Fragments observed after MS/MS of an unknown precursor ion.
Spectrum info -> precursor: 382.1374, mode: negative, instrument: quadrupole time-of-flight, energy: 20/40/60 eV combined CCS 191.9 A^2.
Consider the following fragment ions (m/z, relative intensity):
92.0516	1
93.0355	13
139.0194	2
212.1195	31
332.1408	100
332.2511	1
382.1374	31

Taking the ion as [M-H]-, the neutral mass is 382.1374 + 1.0073 = 383.1447 Da.
Considering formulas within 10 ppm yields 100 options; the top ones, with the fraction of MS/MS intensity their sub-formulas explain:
C21H19F2N3O2 +0.4 ppm, 99%
C14H19F2N9S -1.4 ppm, 99%
C26H22ClN +1.6 ppm, 99%
C16H17N9O3 -2.0 ppm, 99%
Fragments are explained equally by C21H19F2N3O2 and C26H22ClN; identified formula C21H19F2N3O2 (+0.4 ppm, RDBE 13).
Annotated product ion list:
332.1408 C20H18N3O2-, loss of CF2
212.1195 C13H14N3-, loss of C8H4F2O2
Record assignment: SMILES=Cc1c(C2CC2)nn(-c2ccccc2)c1NC(=O)c1ccccc1OC(F)F; formula=C21H19F2N3O2
